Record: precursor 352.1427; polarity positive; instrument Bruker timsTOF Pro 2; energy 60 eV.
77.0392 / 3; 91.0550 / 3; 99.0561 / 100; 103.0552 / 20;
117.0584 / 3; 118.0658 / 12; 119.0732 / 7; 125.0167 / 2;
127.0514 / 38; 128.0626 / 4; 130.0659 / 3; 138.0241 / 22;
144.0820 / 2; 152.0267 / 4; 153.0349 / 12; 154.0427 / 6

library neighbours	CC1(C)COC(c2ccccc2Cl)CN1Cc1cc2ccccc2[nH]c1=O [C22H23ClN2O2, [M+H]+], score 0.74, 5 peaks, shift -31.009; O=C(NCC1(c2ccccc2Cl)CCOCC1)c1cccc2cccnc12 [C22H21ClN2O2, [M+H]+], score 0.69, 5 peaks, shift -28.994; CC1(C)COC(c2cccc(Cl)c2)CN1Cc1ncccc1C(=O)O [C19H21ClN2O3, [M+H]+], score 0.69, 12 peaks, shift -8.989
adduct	[M+H]+
formula	C17H22ClN3O3
fragments	138.0241 C8H7Cl+; 127.0514 C5H7N2O2+; 118.0658 C8H8N+; 103.0552 C8H7+; 99.0561 C4H7N2O+
smiles	CC1(C)COC(c2cccc(Cl)c2)CN1CCN1C(=O)CNC1=O
